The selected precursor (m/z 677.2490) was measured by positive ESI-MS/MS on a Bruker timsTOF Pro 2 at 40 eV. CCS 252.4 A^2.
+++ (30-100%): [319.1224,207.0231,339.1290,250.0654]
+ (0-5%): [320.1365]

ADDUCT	[2M+H]+
FRAGMENTS	319.1224 C15H19N4O2S+
FORMULA	C15H19FN4O2S
RDBE	8
SMILES	Cc1c(C(=O)N2CCNCC(C)(F)C2)sc2ncn(C)c(=O)c12
